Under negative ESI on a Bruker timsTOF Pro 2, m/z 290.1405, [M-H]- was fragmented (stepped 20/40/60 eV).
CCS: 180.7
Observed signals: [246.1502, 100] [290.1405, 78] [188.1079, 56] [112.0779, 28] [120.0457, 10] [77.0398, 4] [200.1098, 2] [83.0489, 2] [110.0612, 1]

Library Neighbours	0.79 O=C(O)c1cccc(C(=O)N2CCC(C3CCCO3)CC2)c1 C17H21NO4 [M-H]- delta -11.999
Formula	C16H21NO4
Neutral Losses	CO2 (carbon dioxide) to 246.1502
Smiles	CCOCC1CCCN(C(=O)c2ccc(C(=O)O)cc2)C1
